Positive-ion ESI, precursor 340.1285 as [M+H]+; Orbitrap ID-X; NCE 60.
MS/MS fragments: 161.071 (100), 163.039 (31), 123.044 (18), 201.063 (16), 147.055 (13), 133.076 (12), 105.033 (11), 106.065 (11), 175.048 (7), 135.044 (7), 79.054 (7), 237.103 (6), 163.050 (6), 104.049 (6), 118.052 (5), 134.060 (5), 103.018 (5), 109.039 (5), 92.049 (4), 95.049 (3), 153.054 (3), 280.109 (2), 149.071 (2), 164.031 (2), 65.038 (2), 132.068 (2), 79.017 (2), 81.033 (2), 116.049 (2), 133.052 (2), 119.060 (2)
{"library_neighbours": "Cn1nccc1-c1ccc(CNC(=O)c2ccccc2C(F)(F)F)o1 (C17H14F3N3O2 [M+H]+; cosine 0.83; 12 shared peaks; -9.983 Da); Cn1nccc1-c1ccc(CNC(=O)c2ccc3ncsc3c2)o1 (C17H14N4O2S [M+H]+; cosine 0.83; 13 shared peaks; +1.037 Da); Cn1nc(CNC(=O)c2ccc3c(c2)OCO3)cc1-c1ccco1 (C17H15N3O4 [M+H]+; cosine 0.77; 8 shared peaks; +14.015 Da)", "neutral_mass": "339.1219", "formula": "C18H17N3O4", "diagnostic_ions": "105.033 = benzoyl", "groups": "ester; amide; methoxy; benzene ring; furan; pyrazole", "smiles": "COC(=O)c1ccc(C(=O)NCc2ccc(-c3ccnn3C)o2)cc1"}
